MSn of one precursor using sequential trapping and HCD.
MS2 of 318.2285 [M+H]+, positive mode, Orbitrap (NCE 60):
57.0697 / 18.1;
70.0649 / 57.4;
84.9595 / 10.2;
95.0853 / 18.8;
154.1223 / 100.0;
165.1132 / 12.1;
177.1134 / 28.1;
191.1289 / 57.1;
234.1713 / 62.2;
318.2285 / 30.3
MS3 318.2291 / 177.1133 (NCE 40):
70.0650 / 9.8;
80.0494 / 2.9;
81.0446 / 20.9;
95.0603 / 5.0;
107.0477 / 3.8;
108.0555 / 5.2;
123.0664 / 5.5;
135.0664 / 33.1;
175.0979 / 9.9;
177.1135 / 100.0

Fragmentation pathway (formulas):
C17H28N5O+, minus C8H15NO gives C9H13N4+
Empirical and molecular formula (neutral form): C17H27N5O. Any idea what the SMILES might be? C1CN(C(=O)CCCC)CCN1c1cnnc(N2CCCC2)c1.
